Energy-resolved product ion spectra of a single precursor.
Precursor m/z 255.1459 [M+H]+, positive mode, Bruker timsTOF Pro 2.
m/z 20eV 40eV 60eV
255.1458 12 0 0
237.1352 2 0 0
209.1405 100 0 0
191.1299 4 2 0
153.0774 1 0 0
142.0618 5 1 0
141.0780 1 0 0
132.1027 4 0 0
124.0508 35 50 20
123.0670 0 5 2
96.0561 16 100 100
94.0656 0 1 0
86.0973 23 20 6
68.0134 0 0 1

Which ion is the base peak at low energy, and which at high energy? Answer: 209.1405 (C10H17N4O+) and 96.0561 (C4H6N3+), respectively.
{"fragments": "209.1405 C10H17N4O+, 124.0508 C5H6N3O+, 96.0561 C4H6N3+, 86.0973 C5H12N+", "formula": "C11H18N4O3", "name": "(2S)-4-methyl-2-[2-(3-methyl-1H-1,2,4-triazol-5-yl)acetamido]pentanoic acid", "smiles": "Cc1n[nH]c(CC(=O)NC(CC(C)C)C(=O)O)n1"}
